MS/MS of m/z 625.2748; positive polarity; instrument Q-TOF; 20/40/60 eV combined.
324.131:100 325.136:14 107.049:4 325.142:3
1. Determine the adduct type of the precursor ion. [2M+Na]+
2. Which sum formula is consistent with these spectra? C16H19N3O3
3. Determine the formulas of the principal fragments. 324.131 C16H19N3NaO3+; 107.049 C7H7O+
4. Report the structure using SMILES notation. CCOc1ccc(CN(C)C(=O)c2ccc(=O)n(C)n2)cc1
